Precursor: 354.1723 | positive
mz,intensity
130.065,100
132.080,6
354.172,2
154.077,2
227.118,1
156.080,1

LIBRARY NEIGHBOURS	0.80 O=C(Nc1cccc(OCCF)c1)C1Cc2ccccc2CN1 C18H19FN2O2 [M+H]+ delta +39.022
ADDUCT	[M+H]+
CANDIDATE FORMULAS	C19H20FN5O (-0.5 ppm), C16H29F2NOS2 (-2.4 ppm), C10H23N7O7 (-2.5 ppm), C16H21F2N5O2 (-3.7 ppm); 23 CHNOPSFCl formulas within 5 ppm
FORMULA	C19H20FN5O
PRECURSOR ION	C19H21FN5O+
SMILES	Cc1ncnc(N2CCN(C(=O)Cn3ccc4ccccc43)CC2)c1F
INSTRUMENT	Orbitrap ID-X
COLLISION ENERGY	NCE 45%
